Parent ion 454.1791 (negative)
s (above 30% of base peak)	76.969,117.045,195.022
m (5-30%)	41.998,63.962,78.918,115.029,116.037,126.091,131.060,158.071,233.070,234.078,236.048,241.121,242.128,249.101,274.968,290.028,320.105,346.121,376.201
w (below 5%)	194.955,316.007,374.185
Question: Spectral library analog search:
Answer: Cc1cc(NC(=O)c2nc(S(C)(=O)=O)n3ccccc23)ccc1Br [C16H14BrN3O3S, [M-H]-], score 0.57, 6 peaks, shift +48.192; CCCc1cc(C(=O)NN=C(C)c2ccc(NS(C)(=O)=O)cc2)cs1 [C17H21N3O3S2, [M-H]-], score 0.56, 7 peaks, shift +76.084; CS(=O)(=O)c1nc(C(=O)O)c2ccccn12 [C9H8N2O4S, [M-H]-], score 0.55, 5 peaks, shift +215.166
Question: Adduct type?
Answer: [M-H]-
Question: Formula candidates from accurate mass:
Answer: C27H26ClN5 (-2.8 ppm), C24H29N3O4S (-3.3 ppm), C20H30F4NO4P (+3.3 ppm); 97 CHNOPSFCl formulas within 5 ppm
Question: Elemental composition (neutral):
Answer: C24H29N3O4S
Question: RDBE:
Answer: 12
Question: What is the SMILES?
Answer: COc1ccc(C2CC(c3cccc(NS(C)(=O)=O)c3)=NN2C(=O)C2CCCCC2)cc1
Question: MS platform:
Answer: Orbitrap ID-X
Question: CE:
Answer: NCE 60
